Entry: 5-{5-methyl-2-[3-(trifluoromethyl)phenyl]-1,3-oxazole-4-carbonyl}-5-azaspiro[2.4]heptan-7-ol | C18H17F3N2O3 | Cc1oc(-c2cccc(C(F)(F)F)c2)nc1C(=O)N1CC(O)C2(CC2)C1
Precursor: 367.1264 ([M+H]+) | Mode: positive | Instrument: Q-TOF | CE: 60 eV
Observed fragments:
184.037; 100 | 212.032; 13 | 157.027; 8 | 254.044; 3 | 134.041; 3
CCS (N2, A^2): 188.6
